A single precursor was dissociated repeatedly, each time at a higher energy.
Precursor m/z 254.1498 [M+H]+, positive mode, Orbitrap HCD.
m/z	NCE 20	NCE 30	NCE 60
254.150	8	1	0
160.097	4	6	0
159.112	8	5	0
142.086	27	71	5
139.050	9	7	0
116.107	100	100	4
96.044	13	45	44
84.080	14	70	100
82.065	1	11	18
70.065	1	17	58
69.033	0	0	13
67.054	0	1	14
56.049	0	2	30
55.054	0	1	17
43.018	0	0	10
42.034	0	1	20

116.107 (C6H14NO+) rules the low-energy spectrum, and 84.080 (C5H10N+) rules the high-energy one.
1. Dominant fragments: 142.086 C7H12NO2+; 116.107 C6H14NO+; 96.044 C5H6NO+; 84.080 C5H10N+; 82.065 C5H8N+; 70.065 C4H8N+; 69.033 C4H5O+; 67.054 C5H7+
2. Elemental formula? C12H19N3O3
3. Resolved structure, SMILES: COC1CCCN(C(=O)NCc2ncoc2C)C1
